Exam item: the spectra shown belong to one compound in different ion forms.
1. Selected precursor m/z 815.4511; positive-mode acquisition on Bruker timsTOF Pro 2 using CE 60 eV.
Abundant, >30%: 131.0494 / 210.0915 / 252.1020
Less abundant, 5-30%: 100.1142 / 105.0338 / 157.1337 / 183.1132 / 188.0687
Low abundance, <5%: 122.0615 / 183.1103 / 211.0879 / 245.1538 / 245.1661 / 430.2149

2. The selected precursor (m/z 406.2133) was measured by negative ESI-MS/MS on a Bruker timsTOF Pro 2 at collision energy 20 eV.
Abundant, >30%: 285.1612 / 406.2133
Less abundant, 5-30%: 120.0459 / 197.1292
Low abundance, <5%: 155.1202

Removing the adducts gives 407.2219 from 815.4511 as [2M+H]+, 407.2206 from 406.2133 as [M-H]-.
Determine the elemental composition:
C24H29N3O3
Assign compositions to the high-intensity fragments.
from the [M-H]- precursor, 285.1612 C17H21N2O2-, 197.1292 C10H17N2O2-, 120.0459 C7H6NO-
Structure, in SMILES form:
N(C(=O)c1ccccc1)C(CC(=O)NCC(=O)NC1CCCCC1)c1ccccc1
